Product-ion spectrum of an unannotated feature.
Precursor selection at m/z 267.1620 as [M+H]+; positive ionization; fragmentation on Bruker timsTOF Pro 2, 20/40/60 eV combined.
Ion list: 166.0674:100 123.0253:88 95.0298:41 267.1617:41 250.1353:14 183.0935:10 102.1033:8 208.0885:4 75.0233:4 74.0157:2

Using [M+H]+, the arithmetic 267.1620 - 1.0073 gives 266.1547 Da for M.
Considering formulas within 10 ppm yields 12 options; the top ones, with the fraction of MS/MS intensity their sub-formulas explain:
C13H19FN4O +1.6 ppm, 100%
C10H20F2N4O2 -2.7 ppm, 97%
C13H22N4S -6.7 ppm, 83%
Highest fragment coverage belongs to C13H19FN4O, which deviates by +1.6 ppm and has RDBE 6.
Explained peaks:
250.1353 C13H17FN3O+, loss of ammonia (H3N)
208.0885 C10H11FN3O+, loss of C3H9N
166.0674 C9H9FNO+, loss of C4H11N3
123.0253 C7H4FO+, loss of C6H16N4
102.1033 C4H12N3+, loss of C9H8FNO
95.0298 C6H4F+, loss of C7H16N4O
75.0233 C6H3+, loss of C7H17FN4O
These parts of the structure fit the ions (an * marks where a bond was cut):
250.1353 *C(=NCCNC(=O)c1ccc(F)cc1)NCCC
208.0885 *C(N)=NCCNC(=O)c1ccc(F)cc1
166.0674 *CCNC(=O)c1ccc(F)cc1
123.0253 *C(=O)c1ccc(F)cc1
We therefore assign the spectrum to CCCNC(N)=NCCNC(=O)c1ccc(F)cc1, a compound of formula C13H19FN4O.
